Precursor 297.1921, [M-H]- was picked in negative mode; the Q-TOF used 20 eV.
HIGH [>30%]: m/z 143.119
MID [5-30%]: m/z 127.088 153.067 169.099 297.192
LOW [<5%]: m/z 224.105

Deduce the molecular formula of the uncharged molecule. C14H26N4O3. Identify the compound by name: N-(butan-2-yl)-2-({[2-(cyclopropylformamido)ethyl]carbamoyl}amino)propanamide. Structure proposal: CCC(C)NC(=O)C(C)NC(=O)NCCNC(=O)C1CC1.
